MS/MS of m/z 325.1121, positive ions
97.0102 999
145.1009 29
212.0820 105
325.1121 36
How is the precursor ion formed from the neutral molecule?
[M+H]+
Determine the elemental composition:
C17H16N4OS
Compound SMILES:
c1ccc(CNC(=O)NCc2cccs2)c(-c2cccnc2)n1
Instrument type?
Orbitrap ID-X
Collision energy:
NCE 30
